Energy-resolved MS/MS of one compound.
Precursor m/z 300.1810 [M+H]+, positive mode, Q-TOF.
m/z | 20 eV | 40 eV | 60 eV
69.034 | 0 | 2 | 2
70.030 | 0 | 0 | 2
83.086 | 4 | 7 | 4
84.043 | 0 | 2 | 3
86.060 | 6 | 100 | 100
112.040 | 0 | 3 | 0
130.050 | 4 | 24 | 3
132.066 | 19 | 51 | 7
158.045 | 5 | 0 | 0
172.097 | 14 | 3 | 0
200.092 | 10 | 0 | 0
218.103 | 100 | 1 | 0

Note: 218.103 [C9H16NO5+] is the top peak at low CE, replaced by 86.060 [C4H8NO+] once the energy is high.
Question: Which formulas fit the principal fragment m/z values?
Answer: 218.103 C9H16NO5+, 200.092 C9H14NO4+, 172.097 C8H14NO3+, 132.066 C5H10NO3+, 130.050 C5H8NO3+, 86.060 C4H8NO+
Question: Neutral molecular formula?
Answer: C15H25NO5
Question: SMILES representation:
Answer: CCC(OC1CCCCC1)C(=O)N1CCOC(C(=O)O)C1
Question: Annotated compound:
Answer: 4-[2-(cyclohexyloxy)butanoyl]morpholine-2-carboxylic acid
